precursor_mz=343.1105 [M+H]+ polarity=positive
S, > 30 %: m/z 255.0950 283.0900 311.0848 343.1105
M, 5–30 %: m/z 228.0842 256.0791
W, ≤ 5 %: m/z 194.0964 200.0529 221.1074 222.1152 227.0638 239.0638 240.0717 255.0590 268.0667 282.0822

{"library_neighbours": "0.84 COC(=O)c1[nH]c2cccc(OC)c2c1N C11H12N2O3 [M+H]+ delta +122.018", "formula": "C18H18N2O3S", "fragments": "311.0848 C17H15N2O2S+, 283.0900 C16H15N2OS+, 255.0950 C15H15N2S+", "neutral_losses": "CH4O (methanol) to 311.0848", "smiles": "O(C)C(=O)c1sc2nc3c(c(-c4ccc(C)o4)c2c1N)CCCC3", "instrument": "Orbitrap ID-X, MSn scans merged into one pseudo-MS2", "collision_energy": "merged NCE 20/40/45/60"}
